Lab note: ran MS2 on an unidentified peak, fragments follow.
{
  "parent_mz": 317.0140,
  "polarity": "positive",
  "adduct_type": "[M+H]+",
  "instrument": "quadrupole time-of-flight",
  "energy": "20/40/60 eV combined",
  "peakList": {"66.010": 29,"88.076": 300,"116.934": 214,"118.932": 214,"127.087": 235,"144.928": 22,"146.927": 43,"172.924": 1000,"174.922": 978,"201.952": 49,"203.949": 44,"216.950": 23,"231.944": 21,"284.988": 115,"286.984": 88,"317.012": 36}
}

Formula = C11H13BrN2O4
Smiles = COCCN1CN(C(=O)c2ccc(Br)o2)CC1=O
